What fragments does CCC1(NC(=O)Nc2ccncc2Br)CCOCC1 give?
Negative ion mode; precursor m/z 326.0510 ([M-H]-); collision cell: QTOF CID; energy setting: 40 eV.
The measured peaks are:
78.919 : 14 (Br-) / 91.031 : 33 (C5H3N2-) / 170.956 : 100 (C5H4BrN2-)
Collision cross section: 168.2
